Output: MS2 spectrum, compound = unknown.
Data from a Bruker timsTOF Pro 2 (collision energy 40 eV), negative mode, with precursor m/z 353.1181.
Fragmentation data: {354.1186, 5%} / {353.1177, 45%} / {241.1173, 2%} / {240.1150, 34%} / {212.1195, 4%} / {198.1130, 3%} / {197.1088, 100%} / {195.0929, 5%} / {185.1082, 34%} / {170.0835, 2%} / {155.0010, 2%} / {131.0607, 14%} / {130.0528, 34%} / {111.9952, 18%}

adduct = [M-H]-
neutral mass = 354.1247
formula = C19H19ClN4O
smiles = O=C(c1ccncc1Cl)N1CCC(Cc2nc3ccccc3[nH]2)CC1
name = 2-{[1-(3-chloropyridine-4-carbonyl)piperidin-4-yl]methyl}-1H-1,3-benzodiazole
